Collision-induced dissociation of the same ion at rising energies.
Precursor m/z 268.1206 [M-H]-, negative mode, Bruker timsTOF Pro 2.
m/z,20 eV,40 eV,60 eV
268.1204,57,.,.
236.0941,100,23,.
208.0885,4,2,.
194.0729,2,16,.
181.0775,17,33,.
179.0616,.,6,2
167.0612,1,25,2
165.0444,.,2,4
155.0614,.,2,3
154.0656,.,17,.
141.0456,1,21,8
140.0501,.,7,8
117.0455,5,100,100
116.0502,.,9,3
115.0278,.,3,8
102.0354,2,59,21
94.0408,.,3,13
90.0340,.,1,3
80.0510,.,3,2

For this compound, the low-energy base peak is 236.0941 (C13H10N5-) and the high-energy base peak is 117.0455 (C7H5N2-).
FRAGMENTS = 236.0941 C13H10N5-, 194.0729 C12H8N3-, 181.0775 C12H9N2-, 167.0612 C11H7N2-, 154.0656 C11H8N-, 141.0456 C9H5N2-, 117.0455 C7H5N2-, 102.0354 C7H4N-
FORMULA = C14H15N5O
SMILES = COC1CN(c2ccc(C#N)cc2)CC1c1c[nH]nn1
